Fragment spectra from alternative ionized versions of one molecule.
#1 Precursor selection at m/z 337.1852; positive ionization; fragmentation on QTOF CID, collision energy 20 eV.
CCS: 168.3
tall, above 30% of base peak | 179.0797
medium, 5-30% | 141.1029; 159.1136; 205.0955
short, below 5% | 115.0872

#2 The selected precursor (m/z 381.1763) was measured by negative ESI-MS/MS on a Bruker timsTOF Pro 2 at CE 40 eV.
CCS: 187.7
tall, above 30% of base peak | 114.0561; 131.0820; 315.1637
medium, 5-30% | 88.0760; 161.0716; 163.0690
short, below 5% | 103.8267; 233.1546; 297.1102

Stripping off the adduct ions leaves 336.1779 from 337.1852 as [M+H]+, 336.1781 from 381.1763 as [M+HCOO]-.
Formula: C14H23F3N4O2
Fragments: from the [M+H]+ precursor, 205.0955 C9H12F3N2+, 179.0797 C7H10F3N2+, 159.1136 C7H15N2O2+, 141.1029 C7H13N2O+
Smiles: Cc1nn(CC(F)(F)F)c(C)c1C(C)NC(=O)NCC(C)(C)O
